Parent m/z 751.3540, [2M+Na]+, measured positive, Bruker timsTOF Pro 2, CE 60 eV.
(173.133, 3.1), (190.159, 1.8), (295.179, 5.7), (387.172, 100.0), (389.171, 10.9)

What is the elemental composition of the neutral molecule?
C19H28N2O3S
SMILES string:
C1CCCN(C(=O)CCN2CCCS2(=O)=O)C1c1cccc(C)c1C
